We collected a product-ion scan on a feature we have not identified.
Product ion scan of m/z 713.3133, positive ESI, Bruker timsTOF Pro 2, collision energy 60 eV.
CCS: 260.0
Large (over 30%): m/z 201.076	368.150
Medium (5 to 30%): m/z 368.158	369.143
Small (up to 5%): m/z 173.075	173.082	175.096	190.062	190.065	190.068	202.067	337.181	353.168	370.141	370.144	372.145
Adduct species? [2M+Na]+
Give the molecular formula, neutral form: C17H23N5OS
Predicted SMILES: Cc1ccc(SCCNC(=O)NC2CCCn3nc(C)nc32)cc1
